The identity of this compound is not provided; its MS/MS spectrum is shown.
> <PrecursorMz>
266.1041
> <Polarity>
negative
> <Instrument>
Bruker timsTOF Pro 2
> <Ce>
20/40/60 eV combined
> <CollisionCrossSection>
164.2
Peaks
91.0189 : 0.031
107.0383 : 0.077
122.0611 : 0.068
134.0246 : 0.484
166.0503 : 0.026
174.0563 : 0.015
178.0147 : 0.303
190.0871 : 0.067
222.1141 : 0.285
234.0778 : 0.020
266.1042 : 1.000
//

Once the [M-H]- adduct is accounted for, M = 266.1041 + 1.0073 = 267.1114 Da.
Of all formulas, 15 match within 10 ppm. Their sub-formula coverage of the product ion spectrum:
C13H17NO5 +2.6 ppm, 100%
C8H18ClN5O3 +5.8 ppm, 93%
C7H18N5O4P +6.5 ppm, 63%
Most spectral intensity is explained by C13H17NO5; it sits at +2.6 ppm with RDBE 6.
The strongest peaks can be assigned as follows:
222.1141 C12H16NO3-, loss of carbon dioxide (CO2)
178.0147 C8H4NO4-, loss of C5H12O
134.0246 C7H4NO2-, loss of C6H12O3
122.0611 C7H8NO-, loss of C6H8O4
107.0383 C6H5NO-, loss of C7H11O4
Proposed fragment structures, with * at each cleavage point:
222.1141 *c1ccc(NC(=O)C(CC)OC)cc1OC
178.0147 *Oc1cc(NC(*)=O)ccc1C(=O)O
134.0246 *Nc1ccc(C(=O)O)c(*)c1
122.0611 *Nc1ccc(*)c(OC)c1
Identified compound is 2-methoxy-4-(2-methoxybutanamido)benzoic acid; C13H17NO5; c1(C(=O)O)ccc(NC(=O)C(CC)OC)cc1OC
